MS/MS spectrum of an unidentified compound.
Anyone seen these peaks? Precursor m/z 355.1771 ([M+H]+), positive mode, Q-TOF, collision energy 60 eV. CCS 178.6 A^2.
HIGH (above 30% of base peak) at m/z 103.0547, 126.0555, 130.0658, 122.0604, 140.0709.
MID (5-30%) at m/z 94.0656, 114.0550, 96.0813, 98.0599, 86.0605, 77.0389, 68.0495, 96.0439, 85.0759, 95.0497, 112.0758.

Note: [M+H]+ assumed; M = 355.1771 - 1.0073 = 354.1698 Da.
Formula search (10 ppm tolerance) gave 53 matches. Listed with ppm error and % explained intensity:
C12H22N10OS -0.1 ppm, 100%
C16H23FN4O4 -1.4 ppm, 100%
C19H22N4O3 +1.8 ppm, 100%
C17H27N2O4P -2.9 ppm, 100%
C18H27ClN2O3 -3.4 ppm, 100%
Parsimony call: C19H22N4O3 (+1.8 ppm, RDBE 11) beats C12H22N10OS, which covers the fragments equally but needs more heteroatom kinds.
Assign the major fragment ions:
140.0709 C7H10NO2+, loss of C12H13N3O
130.0658 C9H8N+, loss of C10H15N3O3
126.0555 C6H8NO2+, loss of C13H15N3O
122.0604 C7H8NO+, loss of C12H15N3O2
103.0547 C8H7+, loss of C11H16N4O3
Parts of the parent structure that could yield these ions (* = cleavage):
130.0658 *Cc1ccccc1CC#N
126.0555 *CC(CC(*)=O)C(=O)NC
103.0547 *Cc1ccccc1C*
Best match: CNC(=O)C1CC(=O)N(C2CN(C(=O)Cc3ccccc3CC#N)C2)C1 [C19H22N4O3]
